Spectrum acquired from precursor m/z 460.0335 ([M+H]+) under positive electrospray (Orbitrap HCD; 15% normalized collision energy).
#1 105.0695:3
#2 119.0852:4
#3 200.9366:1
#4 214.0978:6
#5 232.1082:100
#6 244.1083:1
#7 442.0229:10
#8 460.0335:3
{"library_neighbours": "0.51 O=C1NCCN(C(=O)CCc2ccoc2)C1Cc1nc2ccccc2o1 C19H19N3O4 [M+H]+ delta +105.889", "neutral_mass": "459.0252", "formula": "C20H18BrN3O3S", "precursor_ion": "C20H19BrN3O3S+", "smiles": "O=C(CSc1ccc(Br)cc1)Nc1cn(CCc2ccccc2)nc1C(=O)O"}
